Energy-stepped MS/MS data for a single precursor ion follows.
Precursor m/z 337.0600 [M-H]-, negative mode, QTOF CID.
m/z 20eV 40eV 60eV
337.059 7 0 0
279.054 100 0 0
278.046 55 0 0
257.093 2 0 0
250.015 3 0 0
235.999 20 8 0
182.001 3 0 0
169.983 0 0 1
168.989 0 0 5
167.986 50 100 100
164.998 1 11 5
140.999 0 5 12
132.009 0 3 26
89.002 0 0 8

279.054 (C13H12ClN2O3-) dominates at low energy and 167.986 (C7H3ClNO2-) at high energy.
Formula: C15H15ClN2O5
Smiles: CC(C)c1cc(C(=O)Nc2ccc(OCC(=O)O)c(Cl)c2)on1
